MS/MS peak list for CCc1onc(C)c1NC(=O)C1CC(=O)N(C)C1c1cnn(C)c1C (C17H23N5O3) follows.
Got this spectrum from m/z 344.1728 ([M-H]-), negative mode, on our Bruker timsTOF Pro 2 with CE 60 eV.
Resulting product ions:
Product m/z: 172.028,146.048,203.071,188.047,160.052,95.024,84.046,96.032
Int.: 100.0,81.7,25.7,19.7,19.6,10.9,8.2,8.1
Collision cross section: 189.0
